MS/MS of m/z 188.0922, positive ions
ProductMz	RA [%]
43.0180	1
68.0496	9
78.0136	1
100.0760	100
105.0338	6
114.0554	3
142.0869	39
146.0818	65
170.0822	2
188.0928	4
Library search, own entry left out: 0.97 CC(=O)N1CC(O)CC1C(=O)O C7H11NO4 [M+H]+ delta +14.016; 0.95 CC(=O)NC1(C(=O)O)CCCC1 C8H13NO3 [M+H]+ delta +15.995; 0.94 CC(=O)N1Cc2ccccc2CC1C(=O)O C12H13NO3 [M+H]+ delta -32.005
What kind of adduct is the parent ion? [M+H]+
What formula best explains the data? C8H13NO4
Which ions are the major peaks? 146.0818 C6H12NO3+; 142.0869 C7H12NO2+; 100.0760 C5H10NO+
Output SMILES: COC1CC(C(=O)O)N(C(C)=O)C1
Which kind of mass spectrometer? Orbitrap ID-X
Which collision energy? NCE 20
